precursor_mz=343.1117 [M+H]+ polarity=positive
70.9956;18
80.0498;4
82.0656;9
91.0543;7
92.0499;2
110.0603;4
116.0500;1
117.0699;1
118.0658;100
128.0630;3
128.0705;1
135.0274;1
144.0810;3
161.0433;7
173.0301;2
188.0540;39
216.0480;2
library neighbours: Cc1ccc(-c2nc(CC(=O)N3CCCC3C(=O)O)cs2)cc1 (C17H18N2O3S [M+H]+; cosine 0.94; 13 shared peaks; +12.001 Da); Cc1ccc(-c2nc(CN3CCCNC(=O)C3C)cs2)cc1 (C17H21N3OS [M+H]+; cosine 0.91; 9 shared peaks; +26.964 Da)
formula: C18H18N2O3S
fragments: 188.0540 C11H10NS+; 110.0603 C6H8NO+; 91.0543 C7H7+; 82.0656 C5H8N+; 80.0498 C5H6N+
smiles: c1(-c2ccc(C)cc2)nc(CC(=O)N2CC3C(C2)C3C(=O)O)cs1
instrument: Bruker timsTOF Pro 2
collision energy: 60 eV
ccs: 186.7
